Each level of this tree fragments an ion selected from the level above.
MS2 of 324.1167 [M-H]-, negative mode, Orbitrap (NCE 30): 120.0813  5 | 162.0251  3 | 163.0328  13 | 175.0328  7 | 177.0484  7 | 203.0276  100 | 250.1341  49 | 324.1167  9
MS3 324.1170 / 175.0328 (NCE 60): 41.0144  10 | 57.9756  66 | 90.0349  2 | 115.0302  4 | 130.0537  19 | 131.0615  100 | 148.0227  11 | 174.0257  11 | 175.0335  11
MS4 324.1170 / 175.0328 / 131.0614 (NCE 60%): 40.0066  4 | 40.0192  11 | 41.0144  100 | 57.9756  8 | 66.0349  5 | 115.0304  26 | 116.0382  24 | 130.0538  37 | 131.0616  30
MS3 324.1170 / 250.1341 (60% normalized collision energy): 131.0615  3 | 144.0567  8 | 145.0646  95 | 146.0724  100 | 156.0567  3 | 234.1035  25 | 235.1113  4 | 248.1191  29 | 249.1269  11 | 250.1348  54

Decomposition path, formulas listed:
C18H18N3OS-, minus C9H11NO gives C9H7N2S-, minus CS gives C8H7N2-
Formula: C18H19N3OS
Smiles: Cc1ccc2nc(SCC(=O)Nc3ccc(C)c(C)c3)[nH]c2c1
